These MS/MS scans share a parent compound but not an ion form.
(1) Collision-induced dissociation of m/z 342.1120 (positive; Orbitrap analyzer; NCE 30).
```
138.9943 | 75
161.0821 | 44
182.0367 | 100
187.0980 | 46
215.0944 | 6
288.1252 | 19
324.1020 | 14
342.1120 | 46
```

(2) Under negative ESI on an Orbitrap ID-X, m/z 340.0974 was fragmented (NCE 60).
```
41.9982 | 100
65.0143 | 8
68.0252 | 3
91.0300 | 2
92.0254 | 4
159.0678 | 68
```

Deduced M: 341.1047 from 342.1120 as [M+H]+; 341.1047 from 340.0974 as [M-H]-.
1. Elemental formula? C17H16ClN5O
2. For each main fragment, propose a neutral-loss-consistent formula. from the [M-H]- precursor, 159.0678 C8H7N4-; 92.0254 C4H2N3-; 65.0143 C3HN2-; 41.9982 CNO-
3. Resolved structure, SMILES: O=C(NCCNc1cc(-n2cccc2)ncn1)c1ccccc1Cl
